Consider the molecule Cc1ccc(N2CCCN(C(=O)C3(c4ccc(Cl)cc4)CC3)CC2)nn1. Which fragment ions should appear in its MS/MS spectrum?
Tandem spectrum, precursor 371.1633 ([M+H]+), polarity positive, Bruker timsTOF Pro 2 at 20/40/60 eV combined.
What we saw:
371.1651/100 <C20H24ClN4O+>, 151.0320/47 <C9H8Cl+>, 116.0629/30 <C9H8+>, 115.0553/28 <C9H7+>
Ion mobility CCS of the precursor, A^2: 176.9
